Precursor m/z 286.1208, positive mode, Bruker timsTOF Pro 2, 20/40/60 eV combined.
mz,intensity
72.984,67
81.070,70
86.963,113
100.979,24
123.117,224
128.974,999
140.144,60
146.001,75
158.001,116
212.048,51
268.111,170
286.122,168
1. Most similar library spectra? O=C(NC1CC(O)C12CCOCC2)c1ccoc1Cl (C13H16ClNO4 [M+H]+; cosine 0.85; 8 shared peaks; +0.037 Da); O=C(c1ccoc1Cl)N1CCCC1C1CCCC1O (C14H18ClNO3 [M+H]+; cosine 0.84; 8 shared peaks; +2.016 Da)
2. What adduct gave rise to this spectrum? [M+H]+
3. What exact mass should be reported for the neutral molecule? 285.1132
4. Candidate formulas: C14H20ClNO3 (+1.2 ppm), C13H20NO4P (+1.9 ppm), C12H16FN3O4 (+3.6 ppm), C8H15N9OS (+5.2 ppm), C7H17ClFN7O2 (+6.6 ppm); 27 CHNOPSFCl formulas within 10 ppm
5. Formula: C14H20ClNO3
6. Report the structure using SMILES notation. CC(C)CC1(CO)CCCN1C(=O)c1ccoc1Cl
